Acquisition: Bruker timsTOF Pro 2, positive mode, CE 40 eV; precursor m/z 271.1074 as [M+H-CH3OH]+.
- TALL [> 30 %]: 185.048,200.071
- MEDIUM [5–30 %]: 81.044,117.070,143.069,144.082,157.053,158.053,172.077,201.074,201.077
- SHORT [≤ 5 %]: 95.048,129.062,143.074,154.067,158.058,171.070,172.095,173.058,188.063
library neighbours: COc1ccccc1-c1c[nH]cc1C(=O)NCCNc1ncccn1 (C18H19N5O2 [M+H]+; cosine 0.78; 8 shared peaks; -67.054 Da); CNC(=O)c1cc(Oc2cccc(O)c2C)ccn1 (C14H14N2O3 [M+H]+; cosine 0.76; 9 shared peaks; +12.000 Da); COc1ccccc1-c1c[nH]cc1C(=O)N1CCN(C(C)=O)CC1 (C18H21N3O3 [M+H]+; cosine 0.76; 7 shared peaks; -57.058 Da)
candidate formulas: C16H18N2O4 (-1.1 ppm), C8H22N4O6S (+1.1 ppm), C9H23FN4O2S2 (+5.6 ppm), C14H23FN2S2 (-7.7 ppm); 40 CHNOPSFCl formulas within 10 ppm
formula: C16H18N2O4
smiles: COC(=O)CCNC(=O)c1c[nH]cc1-c1cccc(OC)c1
